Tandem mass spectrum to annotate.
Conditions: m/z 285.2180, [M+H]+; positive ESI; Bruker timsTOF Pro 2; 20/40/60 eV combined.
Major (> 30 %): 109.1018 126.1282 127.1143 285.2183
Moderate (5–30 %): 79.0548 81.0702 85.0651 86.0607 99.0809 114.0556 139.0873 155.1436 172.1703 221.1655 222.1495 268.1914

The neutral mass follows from [M+H]+ as 285.2180 - 1.0073 = 284.2107 Da.
Formula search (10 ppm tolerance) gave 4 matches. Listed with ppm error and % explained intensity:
C15H28N2O3 +2.6 ppm, 86%
C13H25FN6 -6.2 ppm, 49%
C15H28F4 -7.0 ppm, 0%
C8H25FN8O2 +8.0 ppm, 12%
m/z 172.1703 cannot arise from C13H25FN6, but from C15H28N2O3 it is readily C10H22NO+.
In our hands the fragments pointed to C15H28N2O3: +2.6 ppm, RDBE 3.
Sub-formulas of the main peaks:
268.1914 C15H26NO3+, loss of ammonia (H3N)
172.1703 C10H22NO+, loss of C5H7NO2
155.1436 C10H19O+, loss of C5H10N2O2
126.1282 C8H16N+, loss of C7H13NO3
109.1018 C8H13+, loss of C7H16N2O3
Substructures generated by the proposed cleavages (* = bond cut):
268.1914 *C1(C(=O)NC2CC(OCC)C2(CC)CC)CC(O)C1
172.1703 *NC1CC(OCC)C1(CC)CC
155.1436 *C1CC(OCC)C1(CC)CC
126.1282 *NC1CC(*)C1(CC)CC
In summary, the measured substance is CCOC1CC(NC(=O)C2(N)CC(O)C2)C1(CC)CC, of composition C15H28N2O3.
